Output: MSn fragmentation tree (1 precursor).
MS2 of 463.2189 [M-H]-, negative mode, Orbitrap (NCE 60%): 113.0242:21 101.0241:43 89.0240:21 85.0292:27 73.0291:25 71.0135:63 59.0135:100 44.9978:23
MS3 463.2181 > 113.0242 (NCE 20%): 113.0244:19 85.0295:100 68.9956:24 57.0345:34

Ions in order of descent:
C21H35O11- -(C16H30O8)-> C5H5O3-
{"formula": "C21H36O11", "smiles": "CC12CCC(C(OC3OC(COC4OCC(O)(CO)C4O)C(O)C(O)C3O)C1)C(C)(C)O2"}
